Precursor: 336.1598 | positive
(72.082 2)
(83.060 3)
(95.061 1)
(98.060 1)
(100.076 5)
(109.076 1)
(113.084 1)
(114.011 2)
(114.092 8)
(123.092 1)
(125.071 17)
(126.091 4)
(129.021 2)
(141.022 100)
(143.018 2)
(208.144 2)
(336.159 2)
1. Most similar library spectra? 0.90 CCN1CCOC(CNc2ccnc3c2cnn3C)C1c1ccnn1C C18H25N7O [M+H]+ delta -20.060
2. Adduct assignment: [M+H]+
3. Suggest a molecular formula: C16H22ClN5O
4. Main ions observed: 141.022 C6H6ClN2+; 126.091 C7H12NO+; 125.071 C6H9N2O+; 114.092 C6H12NO+; 100.076 C5H10NO+
5. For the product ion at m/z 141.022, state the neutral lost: C10H17N3O
6. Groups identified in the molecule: tertiary amine, pyridine, morpholine, pyrazole, aryl chloride
7. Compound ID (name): 3-chloro-N-{[(2S,3S)-4-ethyl-3-(1-methyl-1H-pyrazol-5-yl)morpholin-2-yl]methyl}pyridin-4-amine
8. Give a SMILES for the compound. CCN1CCOC(CNc2ccncc2Cl)C1c1ccnn1C
9. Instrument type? Bruker timsTOF Pro 2
10. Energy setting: 40 eV
11. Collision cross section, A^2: 266.4
